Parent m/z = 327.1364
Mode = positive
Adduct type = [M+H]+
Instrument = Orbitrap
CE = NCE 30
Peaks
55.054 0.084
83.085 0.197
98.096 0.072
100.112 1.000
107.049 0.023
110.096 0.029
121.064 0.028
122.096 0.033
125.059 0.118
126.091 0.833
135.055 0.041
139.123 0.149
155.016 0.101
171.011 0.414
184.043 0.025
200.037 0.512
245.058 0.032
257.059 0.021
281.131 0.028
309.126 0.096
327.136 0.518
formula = C15H22N2O4S
precursor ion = C15H23N2O4S+
fragments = 200.037 C8H10NO3S+; 171.011 C7H7O3S+; 126.091 C7H12NO+; 100.112 C6H14N+; 83.085 C6H11+
smiles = COc1cccc(S(=O)(=O)NCC(=O)N2CCCCC2C)c1
